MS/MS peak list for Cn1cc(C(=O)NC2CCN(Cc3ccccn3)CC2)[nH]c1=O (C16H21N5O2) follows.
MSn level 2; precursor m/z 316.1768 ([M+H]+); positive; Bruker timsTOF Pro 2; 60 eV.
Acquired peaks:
65.039:9[C5H5+] 68.049:15[C4H6N+] 69.045:14[C3H5N2+] 70.065:8[C4H8N+] 80.050:7[C5H6N+] 82.065:8[C5H8N+] 83.073:7[C5H9N+] 92.050:100[C6H6N+] 97.040:6[C4H5N2O+] 106.066:5[C7H8N+] 117.058:13[C8H7N+] 118.064:9[C8H8N+] 121.076:24[C7H9N2+] 124.051:7[C5H6N3O+] 125.035:42[C5H5N2O2+] 130.065:11[C9H8N+] 131.073:5[C9H9N+] 132.081:7[C9H10N+] 144.080:8[C10H10N+] 175.122:4[C11H15N2+]
CCS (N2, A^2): 179.0
